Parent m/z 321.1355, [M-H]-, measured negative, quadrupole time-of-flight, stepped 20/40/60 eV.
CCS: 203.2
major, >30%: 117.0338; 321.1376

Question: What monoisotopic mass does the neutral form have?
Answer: 322.1430
Question: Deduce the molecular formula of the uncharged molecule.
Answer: C18H18N4O2
Question: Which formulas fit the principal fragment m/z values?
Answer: 117.0338 C8H5O-
Question: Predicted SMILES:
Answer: c1cccc2occ(C(=O)NC3CCCN(c4cccnn4)C3)c12
